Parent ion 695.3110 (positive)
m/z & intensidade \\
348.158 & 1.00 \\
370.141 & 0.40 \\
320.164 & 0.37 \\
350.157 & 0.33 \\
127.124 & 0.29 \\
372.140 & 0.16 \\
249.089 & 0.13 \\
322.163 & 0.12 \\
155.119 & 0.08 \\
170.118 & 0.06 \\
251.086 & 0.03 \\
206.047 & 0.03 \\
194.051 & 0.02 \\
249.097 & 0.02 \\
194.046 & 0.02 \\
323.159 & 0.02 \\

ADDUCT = [2M+H]+
NEUTRAL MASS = 347.1513
FORMULA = C17H22ClN5O
FRAGMENTS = 348.158 C17H23ClN5O+; 320.164 C16H23ClN5+; 155.119 C8H15N2O+; 127.124 C7H15N2+
RDBE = 9
GROUPS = lactam, tertiary amine, benzene ring, aryl chloride
SMILES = CCC1C(=O)NCCCN1Cc1nnc(-c2ccc(Cl)cc2)n1C
INSTRUMENT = Bruker timsTOF Pro 2
COLLISION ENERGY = stepped 20/40/60 eV
CCS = 257.8
